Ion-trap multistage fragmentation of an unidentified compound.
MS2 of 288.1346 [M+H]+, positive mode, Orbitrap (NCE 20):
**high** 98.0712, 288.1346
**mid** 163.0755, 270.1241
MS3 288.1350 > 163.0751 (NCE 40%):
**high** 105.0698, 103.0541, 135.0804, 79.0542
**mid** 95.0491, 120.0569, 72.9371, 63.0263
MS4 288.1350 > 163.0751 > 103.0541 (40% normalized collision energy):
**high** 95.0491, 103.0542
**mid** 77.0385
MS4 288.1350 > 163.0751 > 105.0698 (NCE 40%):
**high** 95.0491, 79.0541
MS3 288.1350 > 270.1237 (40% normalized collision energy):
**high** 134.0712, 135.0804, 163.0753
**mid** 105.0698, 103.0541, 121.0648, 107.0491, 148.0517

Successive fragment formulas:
C15H18N3O3+ -(C5H7N3O)-> C10H11O2+ -(C2H4O2)-> C8H7+
C15H18N3O3+ -(C5H7N3O)-> C10H11O2+ -(C2H2O2)-> C8H9+
C15H18N3O3+ -(H2O)-> C15H16N3O2+
FORMULA: C15H17N3O3
SMILES: COc1ccc2c(c1)CC(C(=O)Nc1cc(C)[nH]n1)CO2
